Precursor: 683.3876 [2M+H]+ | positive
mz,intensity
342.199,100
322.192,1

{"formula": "C20H24FN3O", "instrument": "Bruker timsTOF Pro 2", "collision_energy": "20 eV", "ccs": "251.9"}
